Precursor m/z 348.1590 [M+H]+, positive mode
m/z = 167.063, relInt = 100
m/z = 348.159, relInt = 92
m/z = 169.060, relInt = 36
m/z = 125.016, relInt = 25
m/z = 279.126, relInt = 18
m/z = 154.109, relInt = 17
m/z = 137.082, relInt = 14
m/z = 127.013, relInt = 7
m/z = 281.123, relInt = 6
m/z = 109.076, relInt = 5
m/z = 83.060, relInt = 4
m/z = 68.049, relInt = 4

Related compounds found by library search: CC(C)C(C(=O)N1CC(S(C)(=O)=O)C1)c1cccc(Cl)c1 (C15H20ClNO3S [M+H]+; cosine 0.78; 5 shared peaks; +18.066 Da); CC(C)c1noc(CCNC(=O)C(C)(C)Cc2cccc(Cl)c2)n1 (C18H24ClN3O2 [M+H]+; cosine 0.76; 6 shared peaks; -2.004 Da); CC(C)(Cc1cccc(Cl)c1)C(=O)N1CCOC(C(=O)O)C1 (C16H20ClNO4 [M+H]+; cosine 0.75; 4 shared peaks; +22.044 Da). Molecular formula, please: C17H22ClN5O. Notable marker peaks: 125.016 = chlorobenzyl. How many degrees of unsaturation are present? 9. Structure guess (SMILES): CC(C)(Cc1cccc(Cl)c1)C(=O)N1CC(N)C(n2ccnn2)C1. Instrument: Bruker timsTOF Pro 2. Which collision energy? 20 eV. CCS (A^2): 175.3.
